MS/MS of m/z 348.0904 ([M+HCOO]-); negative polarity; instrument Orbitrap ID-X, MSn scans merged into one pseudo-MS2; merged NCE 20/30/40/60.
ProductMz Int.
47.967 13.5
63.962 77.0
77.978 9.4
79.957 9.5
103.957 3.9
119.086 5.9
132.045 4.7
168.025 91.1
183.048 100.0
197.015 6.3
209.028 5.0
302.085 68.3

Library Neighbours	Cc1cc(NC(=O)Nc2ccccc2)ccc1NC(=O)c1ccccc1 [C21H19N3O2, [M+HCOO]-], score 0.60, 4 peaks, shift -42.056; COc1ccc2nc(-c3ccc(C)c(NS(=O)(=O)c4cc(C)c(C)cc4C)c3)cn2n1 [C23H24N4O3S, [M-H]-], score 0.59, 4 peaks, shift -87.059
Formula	C16H17NO3S
Smiles	Cc1ccc(CS(=O)(=O)CC(=O)Nc2ccccc2)cc1
